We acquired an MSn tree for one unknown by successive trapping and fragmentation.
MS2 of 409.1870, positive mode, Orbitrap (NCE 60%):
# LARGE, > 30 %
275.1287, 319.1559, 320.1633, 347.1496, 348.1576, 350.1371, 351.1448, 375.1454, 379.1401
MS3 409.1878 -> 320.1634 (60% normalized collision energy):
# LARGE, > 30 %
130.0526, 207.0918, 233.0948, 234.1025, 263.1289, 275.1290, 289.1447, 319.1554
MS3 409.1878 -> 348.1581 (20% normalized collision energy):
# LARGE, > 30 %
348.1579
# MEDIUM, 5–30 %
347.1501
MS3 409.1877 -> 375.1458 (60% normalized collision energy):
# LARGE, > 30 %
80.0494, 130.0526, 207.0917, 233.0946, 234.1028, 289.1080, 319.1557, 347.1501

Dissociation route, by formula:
C22H25N4O4+ -(CH6O)-> C21H19N4O3+
1. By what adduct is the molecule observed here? [M+H]+
2. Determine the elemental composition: C22H24N4O4
3. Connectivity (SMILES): COc1cc(-c2cc(-c3ccncc3)nc(N3CCOCC3)n2)cc(OC)c1OC
